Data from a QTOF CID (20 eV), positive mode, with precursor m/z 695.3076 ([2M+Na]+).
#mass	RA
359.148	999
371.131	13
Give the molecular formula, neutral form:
C19H20N4O2
Identify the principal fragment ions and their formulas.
359.148 C19H20N4NaO2+
